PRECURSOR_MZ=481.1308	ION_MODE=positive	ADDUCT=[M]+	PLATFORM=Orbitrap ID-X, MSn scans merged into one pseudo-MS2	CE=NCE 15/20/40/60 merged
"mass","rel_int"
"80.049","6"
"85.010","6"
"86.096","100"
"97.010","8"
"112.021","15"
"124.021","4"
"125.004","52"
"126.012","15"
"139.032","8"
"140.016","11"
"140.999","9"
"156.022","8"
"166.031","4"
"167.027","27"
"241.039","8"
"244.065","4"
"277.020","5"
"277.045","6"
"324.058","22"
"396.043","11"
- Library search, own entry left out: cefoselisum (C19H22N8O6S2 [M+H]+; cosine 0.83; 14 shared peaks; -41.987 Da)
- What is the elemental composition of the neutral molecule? C19H25N6O5S2+
- Fragmentation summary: 396.043 C14H14N5O5S2+; 324.058 C12H14N5O2S2+; 167.027 C7H7N2OS+; 140.016 C6H6NOS+; 126.012 C4H4N3S+; 125.004 C4H3N3S+; 112.021 C5H6NS+; 86.096 C5H12N+
- To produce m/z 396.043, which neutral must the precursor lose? C5H11N
- Resolved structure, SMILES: C(=O)(NC1C(=O)N2C(C(=O)O)=C(C[N+]3(C)CCCC3)CSC12)C(=NOC)c1csc(N)n1
- Common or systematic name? cefepime
